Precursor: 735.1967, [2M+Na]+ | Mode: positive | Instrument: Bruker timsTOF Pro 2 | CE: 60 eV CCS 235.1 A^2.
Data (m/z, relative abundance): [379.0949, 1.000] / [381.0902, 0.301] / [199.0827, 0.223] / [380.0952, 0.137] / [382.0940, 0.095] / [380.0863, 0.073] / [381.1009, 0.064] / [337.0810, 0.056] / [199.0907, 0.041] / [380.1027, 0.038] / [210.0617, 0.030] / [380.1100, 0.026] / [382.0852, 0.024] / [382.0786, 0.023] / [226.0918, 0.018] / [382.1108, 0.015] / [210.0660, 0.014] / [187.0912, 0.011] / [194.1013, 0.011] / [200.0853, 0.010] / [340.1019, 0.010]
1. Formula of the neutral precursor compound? C18H17ClN4O2
2. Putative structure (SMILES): CC(=O)N(C)c1ccccc1NCc1nc(-c2cccc(Cl)c2)no1
